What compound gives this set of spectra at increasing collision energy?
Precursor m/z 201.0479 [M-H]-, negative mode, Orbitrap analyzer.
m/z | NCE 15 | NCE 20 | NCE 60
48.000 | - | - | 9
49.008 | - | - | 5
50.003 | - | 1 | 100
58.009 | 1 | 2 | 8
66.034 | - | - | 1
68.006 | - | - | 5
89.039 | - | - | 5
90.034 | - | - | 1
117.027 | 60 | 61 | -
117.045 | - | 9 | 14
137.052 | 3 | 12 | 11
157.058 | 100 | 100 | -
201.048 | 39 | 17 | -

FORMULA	C8H8F2N2O2
SMILES	C(=O)(O)c1cn(C2CC2)nc1C(F)F
